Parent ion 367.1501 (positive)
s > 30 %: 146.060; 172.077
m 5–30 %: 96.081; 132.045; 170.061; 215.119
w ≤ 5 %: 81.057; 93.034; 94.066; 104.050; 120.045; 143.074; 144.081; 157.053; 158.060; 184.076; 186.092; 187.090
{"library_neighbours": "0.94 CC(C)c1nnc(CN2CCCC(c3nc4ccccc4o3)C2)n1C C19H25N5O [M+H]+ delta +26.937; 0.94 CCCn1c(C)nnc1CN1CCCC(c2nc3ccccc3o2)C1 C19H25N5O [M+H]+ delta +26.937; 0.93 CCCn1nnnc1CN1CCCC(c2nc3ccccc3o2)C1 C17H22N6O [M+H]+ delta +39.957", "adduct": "[M+H]+", "formula": "C16H17F3N6O", "fragments": "172.077 C11H10NO+, 146.060 C9H8NO+, 96.081 C6H10N+", "rdbe": "10", "groups": "tertiary amine; benzene ring; piperidine; trifluoromethyl", "smiles": "FC(F)(F)Cn1nnnc1CN1CCCC(c2nc3ccccc3o2)C1", "instrument": "Bruker timsTOF Pro 2", "collision_energy": "60 eV"}
